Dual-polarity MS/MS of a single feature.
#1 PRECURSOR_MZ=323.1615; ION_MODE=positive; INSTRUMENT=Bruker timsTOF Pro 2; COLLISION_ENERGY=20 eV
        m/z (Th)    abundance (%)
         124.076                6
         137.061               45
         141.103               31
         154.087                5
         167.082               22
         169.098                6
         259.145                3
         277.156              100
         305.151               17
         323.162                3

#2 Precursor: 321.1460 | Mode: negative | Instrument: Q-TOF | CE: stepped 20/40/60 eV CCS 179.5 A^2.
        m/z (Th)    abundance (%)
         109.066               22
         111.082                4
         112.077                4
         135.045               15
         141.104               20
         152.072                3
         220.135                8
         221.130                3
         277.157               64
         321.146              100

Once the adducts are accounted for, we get 322.1542 from 323.1615 as [M+H]+, 322.1533 from 321.1460 as [M-H]-.
formula: C16H22N2O5
fragments: from the [M-H]- precursor, 277.157 C15H21N2O3-; 220.135 C13H18NO2-; 141.104 C7H13N2O-; 135.045 C8H7O2-; 109.066 C7H9O-
smiles: CCc1oc(C(=O)N2CC(C(=O)NC)CCC2C(=O)O)cc1C
